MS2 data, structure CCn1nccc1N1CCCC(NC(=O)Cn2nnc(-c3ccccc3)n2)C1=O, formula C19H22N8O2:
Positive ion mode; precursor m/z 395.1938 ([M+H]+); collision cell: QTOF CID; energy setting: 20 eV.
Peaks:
[105.034,6]
[124.087,7]
[164.119,33]
[192.114,8]
[218.141,6]
[219.125,22]
[228.114,10]
[233.140,8]
[235.120,10]
[246.136,15]
[295.156,11]
[339.194,55]
[367.188,100]
[395.195,25]
Collision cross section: 196.2
